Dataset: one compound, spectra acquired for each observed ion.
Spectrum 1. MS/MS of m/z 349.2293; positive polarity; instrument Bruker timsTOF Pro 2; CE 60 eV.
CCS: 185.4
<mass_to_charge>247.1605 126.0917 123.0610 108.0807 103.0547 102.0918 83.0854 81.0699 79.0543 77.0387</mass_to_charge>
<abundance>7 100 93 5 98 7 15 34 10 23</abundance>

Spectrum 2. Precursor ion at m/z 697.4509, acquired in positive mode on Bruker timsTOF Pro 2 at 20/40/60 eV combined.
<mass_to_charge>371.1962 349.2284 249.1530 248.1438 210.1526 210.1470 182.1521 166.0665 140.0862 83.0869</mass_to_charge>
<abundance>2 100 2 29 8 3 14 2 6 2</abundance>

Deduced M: 348.2220 from 349.2293 as [M+H]+; 348.2218 from 697.4509 as [2M+H]+.
{"formula": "C20H29FN2O2", "fragments": "from the [M+H]+ precursor, 126.0917 C7H12NO+, 123.0610 C8H8F+, 103.0547 C8H7+, 81.0699 C6H9+, 77.0387 C6H5+", "smiles": "CC(C)(C)C(=O)NC1CCC(C(=O)NCCc2cccc(F)c2)CC1"}
